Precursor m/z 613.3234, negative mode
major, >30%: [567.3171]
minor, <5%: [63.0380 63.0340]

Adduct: [M+HCOO]-
Formula: C31H44N4O6
Neutral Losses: CH2O2 (formic acid from the adduct) to 567.3171
Groups: lactam; ketone; benzene ring; piperidine; epoxide
Smiles: CC(C)CC1NC(=O)C(Cc2ccccc2)NC(=O)C(CCCCCC(=O)C2CO2)NC(=O)C2CCCCN2C1=O
Instrument: Orbitrap ID-X
Collision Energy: NCE 15%
